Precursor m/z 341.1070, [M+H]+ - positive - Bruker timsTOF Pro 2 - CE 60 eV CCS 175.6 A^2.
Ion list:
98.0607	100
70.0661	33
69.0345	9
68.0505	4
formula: C16H18ClFN2O3
precursor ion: C16H19ClFN2O3+
diagnostic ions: 70.0661 = pyrrolinium (proline/pyrrolidine immonium)
groups: amide, lactam, benzene ring, morpholine, aryl fluoride, aryl chloride
smiles: O=C1CCCN1CC(=O)N1CCOC(c2ccc(F)cc2Cl)C1
